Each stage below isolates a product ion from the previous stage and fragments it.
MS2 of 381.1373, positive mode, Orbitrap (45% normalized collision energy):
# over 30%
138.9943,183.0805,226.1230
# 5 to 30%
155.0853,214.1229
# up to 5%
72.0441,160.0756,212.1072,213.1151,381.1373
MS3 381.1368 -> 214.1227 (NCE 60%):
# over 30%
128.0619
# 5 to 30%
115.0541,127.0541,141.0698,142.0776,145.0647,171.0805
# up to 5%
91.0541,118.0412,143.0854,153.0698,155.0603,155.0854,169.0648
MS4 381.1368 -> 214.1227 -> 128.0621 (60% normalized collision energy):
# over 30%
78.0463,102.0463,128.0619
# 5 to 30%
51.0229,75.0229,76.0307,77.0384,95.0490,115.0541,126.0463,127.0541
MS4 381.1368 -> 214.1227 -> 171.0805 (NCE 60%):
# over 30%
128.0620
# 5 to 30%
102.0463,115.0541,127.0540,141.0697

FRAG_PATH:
C22H22ClN2O2+ -(C8H6ClNO)-> C14H16NO+ -(C4H8NO)-> C10H8+
C22H22ClN2O2+ -(C8H6ClNO)-> C14H16NO+ -(C2H5N)-> C12H11O+
1. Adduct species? [M+H]+
2. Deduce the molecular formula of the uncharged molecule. C22H21ClN2O2
3. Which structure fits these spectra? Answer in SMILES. O=C(c1ccc(Cl)cc1)N1CCC(=Cc2ccc(C3=NCCO3)cc2)CC1
